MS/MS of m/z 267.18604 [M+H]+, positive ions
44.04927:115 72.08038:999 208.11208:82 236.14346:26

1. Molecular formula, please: C18H22N2
2. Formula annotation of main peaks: 208.11208 C15H14N+; 72.08038 C4H10N+; 44.04927 C2H6N+
3. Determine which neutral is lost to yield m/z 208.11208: C3H9N
4. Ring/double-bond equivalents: 9
5. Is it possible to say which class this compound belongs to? Benzazepines / Dibenzazepines
6. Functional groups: secondary amine, aniline nitrogen, benzene ring
7. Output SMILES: CNCCCN1c2ccccc2CCc2ccccc21
8. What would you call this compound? desipramine
9. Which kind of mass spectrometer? Orbitrap ID-X
10. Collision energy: 30% (normalized)
